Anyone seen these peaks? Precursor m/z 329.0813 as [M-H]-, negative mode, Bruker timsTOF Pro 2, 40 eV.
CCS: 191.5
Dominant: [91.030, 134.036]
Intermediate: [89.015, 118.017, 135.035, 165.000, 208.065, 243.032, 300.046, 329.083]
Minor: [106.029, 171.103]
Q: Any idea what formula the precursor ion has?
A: C16H14ClN4O2-
Q: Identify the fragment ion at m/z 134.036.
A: C6H4N3O-
Q: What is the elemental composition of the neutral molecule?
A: C16H15ClN4O2
Q: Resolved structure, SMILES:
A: CCC(NC(=O)c1ccc2n[nH]c(=O)n2c1)c1cccc(Cl)c1
